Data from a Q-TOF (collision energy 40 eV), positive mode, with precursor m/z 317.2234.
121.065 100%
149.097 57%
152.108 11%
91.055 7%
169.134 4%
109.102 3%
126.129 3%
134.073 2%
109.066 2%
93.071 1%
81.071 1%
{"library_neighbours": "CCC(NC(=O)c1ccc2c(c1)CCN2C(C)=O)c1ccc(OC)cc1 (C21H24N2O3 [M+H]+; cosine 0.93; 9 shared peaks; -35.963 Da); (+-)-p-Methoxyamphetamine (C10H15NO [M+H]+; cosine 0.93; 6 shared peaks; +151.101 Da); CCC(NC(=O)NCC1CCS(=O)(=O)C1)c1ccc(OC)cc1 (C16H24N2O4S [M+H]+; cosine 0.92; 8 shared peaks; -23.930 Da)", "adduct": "[M+H]+", "candidate_formulas": "C16H29FN2O3 (-0.3 ppm), C19H28N2O2 (+3.3 ppm), C16H32N2O2S (-7.4 ppm), C14H26F2N6 (-8.2 ppm), C24H28 (-9.4 ppm); 13 CHNOPSFCl formulas within 10 ppm", "formula": "C19H28N2O2", "smiles": "CCC(NC(=O)N1CCC2(CCC2)CC1)c1ccc(OC)cc1", "name": "N-[1-(4-methoxyphenyl)propyl]-7-azaspiro[3.5]nonane-7-carboxamide"}
